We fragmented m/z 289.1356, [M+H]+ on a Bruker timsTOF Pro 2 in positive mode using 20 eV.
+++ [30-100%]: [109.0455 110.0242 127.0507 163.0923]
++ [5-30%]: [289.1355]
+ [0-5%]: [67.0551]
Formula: C16H17FN2O2
Smiles: Cc1ocnc1C(=O)NC1CCC(c2cccc(F)c2)C1
